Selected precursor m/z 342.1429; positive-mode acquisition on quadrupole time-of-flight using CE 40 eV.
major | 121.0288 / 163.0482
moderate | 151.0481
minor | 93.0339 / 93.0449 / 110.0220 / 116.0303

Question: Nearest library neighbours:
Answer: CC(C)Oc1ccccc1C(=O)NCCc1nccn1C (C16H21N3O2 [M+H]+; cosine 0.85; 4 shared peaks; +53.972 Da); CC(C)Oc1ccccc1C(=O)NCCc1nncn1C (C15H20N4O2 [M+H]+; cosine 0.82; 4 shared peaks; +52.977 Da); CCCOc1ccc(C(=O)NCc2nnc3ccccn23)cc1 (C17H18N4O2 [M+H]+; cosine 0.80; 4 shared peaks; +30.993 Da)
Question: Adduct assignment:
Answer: [M+H]+
Question: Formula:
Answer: C16H18F3N3O2
Question: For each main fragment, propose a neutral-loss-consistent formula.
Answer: 163.0482 C6H6F3N2+; 151.0481 C5H6F3N2+; 121.0288 C7H5O2+
Question: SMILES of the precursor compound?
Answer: CC(C)Oc1ccc(C(=O)NCc2cnn(CC(F)(F)F)c2)cc1
